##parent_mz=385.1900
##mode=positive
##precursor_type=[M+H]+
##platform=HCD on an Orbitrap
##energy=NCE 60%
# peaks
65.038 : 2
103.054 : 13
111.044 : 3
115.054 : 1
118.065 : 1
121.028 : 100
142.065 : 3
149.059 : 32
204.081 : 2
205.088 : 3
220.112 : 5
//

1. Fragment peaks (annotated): 220.112 C16H14N+; 149.059 C9H9O2+; 142.065 C10H8N+; 121.028 C7H5O2+; 103.054 C8H7+
2. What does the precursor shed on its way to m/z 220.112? C9H11NO2
3. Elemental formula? C25H24N2O2
4. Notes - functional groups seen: amide; benzene ring; indole
5. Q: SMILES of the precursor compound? CCOc1ccc(C(=O)NCC(c2ccccc2)c2c[nH]c3ccccc23)cc1
